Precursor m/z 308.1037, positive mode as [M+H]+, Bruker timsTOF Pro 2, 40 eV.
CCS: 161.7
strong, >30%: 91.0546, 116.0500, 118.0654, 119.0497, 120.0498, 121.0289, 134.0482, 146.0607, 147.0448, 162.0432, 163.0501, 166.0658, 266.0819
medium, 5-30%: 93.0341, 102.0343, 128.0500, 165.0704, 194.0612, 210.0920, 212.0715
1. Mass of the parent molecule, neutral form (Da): 307.0957
2. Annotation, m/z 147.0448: C9H7O2+
3. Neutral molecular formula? C17H13N3O3
4. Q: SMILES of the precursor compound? N#Cc1ccc(OCCOc2cccc(-c3nnco3)c2)cc1
